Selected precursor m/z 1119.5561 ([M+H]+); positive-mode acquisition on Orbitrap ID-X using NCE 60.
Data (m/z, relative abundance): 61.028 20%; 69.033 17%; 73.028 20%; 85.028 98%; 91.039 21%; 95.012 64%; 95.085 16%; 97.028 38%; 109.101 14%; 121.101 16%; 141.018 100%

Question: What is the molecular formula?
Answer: C54H86O24
Question: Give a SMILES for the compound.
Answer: CC1(C)CCC2(C(=O)OC3OC(CO)C(O)C(O)C3O)CCC3(C)C(=CCC4C5(C)CCC(OC6OC(C(=O)O)C(OC7OC(CO)C(O)C(O)C7O)C(OC7OC(CO)C(O)C(O)C7O)C6O)C(C)(C)C5CCC43C)C2C1
